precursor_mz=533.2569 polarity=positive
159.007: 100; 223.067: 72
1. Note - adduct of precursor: [M+Na]+
2. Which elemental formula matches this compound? C23H42O12
3. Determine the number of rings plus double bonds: 3
4. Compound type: Organic acids and derivatives > Peptidomimetics > Depsipeptides
5. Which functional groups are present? ester, alcohol
6. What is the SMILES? CCC(C)C(O)C(=O)OC(C(=O)OC(C(=O)OCC(O)C(O)C(O)C(O)CO)C(C)CC)C(C)C
7. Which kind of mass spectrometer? Orbitrap ID-X
8. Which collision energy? NCE 60
